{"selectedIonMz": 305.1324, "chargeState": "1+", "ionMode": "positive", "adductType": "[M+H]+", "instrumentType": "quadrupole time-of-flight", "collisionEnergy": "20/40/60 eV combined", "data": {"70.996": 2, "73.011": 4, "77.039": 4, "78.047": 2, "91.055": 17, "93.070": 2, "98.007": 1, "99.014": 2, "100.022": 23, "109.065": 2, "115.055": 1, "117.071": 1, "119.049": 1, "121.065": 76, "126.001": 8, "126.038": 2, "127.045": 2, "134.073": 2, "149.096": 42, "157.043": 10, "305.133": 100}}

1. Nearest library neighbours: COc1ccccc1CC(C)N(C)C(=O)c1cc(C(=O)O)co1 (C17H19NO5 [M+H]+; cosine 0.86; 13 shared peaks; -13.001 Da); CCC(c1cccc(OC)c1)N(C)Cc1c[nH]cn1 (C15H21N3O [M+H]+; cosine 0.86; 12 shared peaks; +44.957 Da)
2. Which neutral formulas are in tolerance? C16H20N2O2S (+1.9 ppm), C15H22ClFO3 (+3.2 ppm), C21H17FO (-4.0 ppm), C10H22F2N2O4S (-5.6 ppm); 42 CHNOPSFCl formulas within 10 ppm
3. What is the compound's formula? C16H20N2O2S
4. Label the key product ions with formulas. 157.043 C6H9N2OS+, 149.096 C10H13O+, 121.065 C8H9O+, 100.022 C4H6NS+, 91.055 C7H7+
5. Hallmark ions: 121.065 = methoxybenzyl; 91.055 = benzyl/tropylium; 77.039 = phenyl
6. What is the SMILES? COc1ccc(CC(C)N(C)C(=O)c2scnc2C)cc1
